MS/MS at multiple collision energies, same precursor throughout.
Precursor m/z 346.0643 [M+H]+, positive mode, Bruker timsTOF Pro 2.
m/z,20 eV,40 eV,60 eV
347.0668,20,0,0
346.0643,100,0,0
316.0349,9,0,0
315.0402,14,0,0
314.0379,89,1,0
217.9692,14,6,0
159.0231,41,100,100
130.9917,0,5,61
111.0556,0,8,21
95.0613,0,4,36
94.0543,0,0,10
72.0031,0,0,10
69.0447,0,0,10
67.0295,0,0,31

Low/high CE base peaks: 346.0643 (C11H16N5O4S2+) / 159.0231 (C5H7N2O2S+).
{"fragments": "314.0379 C10H12N5O3S2+; 217.9692 C5H4N3O3S2+; 159.0231 C5H7N2O2S+; 130.9917 C3H3N2O2S+; 95.0613 C5H7N2+; 69.0447 C3H5N2+; 67.0295 C3H3N2+", "formula": "C11H15N5O4S2", "smiles": "CCn1cc(S(=O)(=O)Nc2nnc(CCC(=O)OC)s2)cn1"}
